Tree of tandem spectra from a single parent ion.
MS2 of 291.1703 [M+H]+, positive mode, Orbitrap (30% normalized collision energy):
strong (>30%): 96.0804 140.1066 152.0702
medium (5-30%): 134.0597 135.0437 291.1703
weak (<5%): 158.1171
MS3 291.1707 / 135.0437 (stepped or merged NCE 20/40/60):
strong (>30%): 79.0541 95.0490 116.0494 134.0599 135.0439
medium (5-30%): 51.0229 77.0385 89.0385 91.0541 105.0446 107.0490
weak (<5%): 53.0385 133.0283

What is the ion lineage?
C16H23N2O3+, minus C8H16N2O gives C8H7O2+
formula	C16H22N2O3
smiles	O=C(CCC1CCCNC1)NCc1ccccc1C(=O)O
